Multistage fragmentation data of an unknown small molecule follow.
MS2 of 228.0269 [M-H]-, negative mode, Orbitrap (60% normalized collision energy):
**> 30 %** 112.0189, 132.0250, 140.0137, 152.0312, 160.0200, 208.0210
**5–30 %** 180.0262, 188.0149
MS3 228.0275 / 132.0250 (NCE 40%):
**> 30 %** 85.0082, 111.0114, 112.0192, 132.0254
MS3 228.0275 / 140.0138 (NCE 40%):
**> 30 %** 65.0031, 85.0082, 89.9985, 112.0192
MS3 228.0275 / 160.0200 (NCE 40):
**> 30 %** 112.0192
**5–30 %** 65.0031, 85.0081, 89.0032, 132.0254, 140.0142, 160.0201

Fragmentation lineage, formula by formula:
C10H5F3NO2-, minus CH3F3O gives C9H2NO-
C10H5F3NO2-, minus CH2F2O gives C9H3FNO-
Which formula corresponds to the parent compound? C10H6F3NO2
Write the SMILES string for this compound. Nc1ccc2c(C(F)(F)F)cc(=O)oc2c1
